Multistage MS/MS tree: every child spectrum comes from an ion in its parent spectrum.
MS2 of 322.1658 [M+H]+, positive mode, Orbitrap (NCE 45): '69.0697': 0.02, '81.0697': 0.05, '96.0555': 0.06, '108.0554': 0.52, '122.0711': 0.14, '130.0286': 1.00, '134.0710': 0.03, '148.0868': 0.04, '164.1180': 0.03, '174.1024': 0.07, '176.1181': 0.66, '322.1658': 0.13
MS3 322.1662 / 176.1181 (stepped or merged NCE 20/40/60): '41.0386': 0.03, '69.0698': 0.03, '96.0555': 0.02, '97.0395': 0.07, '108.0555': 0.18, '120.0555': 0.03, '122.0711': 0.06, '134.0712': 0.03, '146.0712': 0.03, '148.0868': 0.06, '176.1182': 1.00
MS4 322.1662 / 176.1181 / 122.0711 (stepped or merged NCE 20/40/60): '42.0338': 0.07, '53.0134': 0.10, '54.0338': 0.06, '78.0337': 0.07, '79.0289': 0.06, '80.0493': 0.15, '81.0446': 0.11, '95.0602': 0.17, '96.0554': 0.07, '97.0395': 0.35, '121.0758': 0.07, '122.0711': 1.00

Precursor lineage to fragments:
C18H20N5O+, minus C8H6N2O gives C10H14N3+, minus C4H6 gives C6H8N3+
FORMULA: C18H19N5O
SMILES: N#Cc1ccc(C(=O)NCC2CCN(c3ncccn3)CC2)cc1
